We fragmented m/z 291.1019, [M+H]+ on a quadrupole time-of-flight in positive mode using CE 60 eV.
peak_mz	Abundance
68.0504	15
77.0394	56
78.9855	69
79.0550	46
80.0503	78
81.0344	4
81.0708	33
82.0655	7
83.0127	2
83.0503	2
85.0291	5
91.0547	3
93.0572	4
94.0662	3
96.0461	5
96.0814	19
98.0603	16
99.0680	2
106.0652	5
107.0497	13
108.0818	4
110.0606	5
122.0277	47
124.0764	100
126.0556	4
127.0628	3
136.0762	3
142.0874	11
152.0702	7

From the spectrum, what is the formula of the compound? C11H18N2O5S. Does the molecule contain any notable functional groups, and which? carboxylic acid, amide, sulfonamide, pyrrolidine. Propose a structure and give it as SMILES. CN(CC(=O)N1C2CCC1C(C(=O)O)C2)S(C)(=O)=O.
